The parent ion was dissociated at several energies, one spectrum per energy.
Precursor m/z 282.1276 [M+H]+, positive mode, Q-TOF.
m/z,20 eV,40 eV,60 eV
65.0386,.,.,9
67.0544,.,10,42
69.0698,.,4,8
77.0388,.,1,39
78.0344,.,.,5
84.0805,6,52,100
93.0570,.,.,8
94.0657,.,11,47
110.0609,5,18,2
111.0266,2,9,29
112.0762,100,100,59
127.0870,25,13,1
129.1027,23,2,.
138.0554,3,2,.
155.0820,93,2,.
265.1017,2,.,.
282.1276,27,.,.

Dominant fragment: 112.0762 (C6H10NO+) at low energy, 84.0805 (C5H10N+) at high energy.
Question: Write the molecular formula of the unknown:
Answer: C13H19N3O2S
Question: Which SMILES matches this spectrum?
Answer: C1CC(C(N)=O)CCN1C(=O)NCCc1cccs1
